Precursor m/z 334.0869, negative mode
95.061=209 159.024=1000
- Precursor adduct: [M-H]-
- Possible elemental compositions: C15H17N3O4S (+0.6 ppm), C14H15FN5O2P (-1.7 ppm), C15H15ClFN5O (-2.2 ppm), C11H21F3NO3PS (+3.0 ppm); 75 CHNOPSFCl formulas within 10 ppm
- What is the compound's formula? C15H17N3O4S
- Interpreted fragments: 95.061 C5H7N2-
- What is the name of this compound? 1-[(1,2-dimethyl-1H-imidazol-4-yl)sulfonyl]-1,2,3,4-tetrahydroquinoline-4-carboxylic acid
- Canonical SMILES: Cc1nc(S(=O)(=O)N2CCC(C(=O)O)c3ccccc32)cn1C
- Instrument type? Bruker timsTOF Pro 2
- Energy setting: 20/40/60 eV combined
- CCS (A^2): 178.4
